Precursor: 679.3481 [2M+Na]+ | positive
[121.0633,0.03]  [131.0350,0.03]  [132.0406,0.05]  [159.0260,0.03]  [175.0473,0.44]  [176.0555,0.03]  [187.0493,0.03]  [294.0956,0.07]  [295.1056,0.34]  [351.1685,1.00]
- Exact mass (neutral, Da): 328.1787
- Proposed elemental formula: C19H24N2O3
- Which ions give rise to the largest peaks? 351.1685 C19H24N2NaO3+, 295.1056 C15H16N2NaO3+, 175.0473 C7H8N2NaO2+
- Functional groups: amide; benzene ring; pyridine
- Tentative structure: CCC(C)Oc1cc(C)ccc1CNC(=O)c1c[nH]c(C)cc1=O
- Best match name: N-{[2-(butan-2-yloxy)-4-methylphenyl]methyl}-6-methyl-4-oxo-1,4-dihydropyridine-3-carboxamide
- MS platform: Bruker timsTOF Pro 2
- CE: 60 eV
- Collision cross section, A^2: 246.6
